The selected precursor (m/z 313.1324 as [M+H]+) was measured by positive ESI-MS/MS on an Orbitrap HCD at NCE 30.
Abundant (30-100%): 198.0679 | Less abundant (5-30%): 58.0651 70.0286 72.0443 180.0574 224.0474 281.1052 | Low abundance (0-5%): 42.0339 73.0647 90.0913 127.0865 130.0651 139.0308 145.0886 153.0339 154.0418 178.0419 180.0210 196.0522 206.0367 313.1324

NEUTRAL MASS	312.1241
PRECURSOR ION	C15H22ClN2O3+
FRAGMENTS	281.1052 C14H18ClN2O2+; 224.0474 C11H11ClNO2+; 198.0679 C10H13ClNO+
NEUTRAL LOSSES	CH4O (methanol) to 281.1052
FORMULA	C15H21ClN2O3
RDBE	6
GROUPS	methoxy; urea; benzene ring; morpholine; aryl chloride
SMILES	COCC(C)NC(=O)N1CCOC(c2ccc(Cl)cc2)C1
